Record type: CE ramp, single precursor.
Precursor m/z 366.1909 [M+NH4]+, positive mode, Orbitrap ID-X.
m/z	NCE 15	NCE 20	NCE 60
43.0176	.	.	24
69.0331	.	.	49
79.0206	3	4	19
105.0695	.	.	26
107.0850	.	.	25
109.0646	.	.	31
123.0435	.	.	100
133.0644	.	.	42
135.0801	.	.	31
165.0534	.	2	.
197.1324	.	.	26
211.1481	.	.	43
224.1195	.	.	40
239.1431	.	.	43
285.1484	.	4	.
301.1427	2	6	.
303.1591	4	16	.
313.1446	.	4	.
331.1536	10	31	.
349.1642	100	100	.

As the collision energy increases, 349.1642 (C19H25O6+) gives way to 123.0435 (C7H7O2+) as the dominant ion.
{"fragments": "349.1642 C19H25O6+, 331.1536 C19H23O5+, 303.1591 C18H23O4+, 239.1431 C17H19O+, 224.1195 C16H16O+, 211.1481 C16H19+, 197.1324 C15H17+, 135.0801 C9H11O+", "formula": "C19H24O6", "class": "Steroid lactones", "smiles": "CC1=CC(=O)C(O)C2(C)C1CC(=O)C1(C)C3C(=O)OC(C3C)C(O)C12", "name": "Eurycomalactone"}
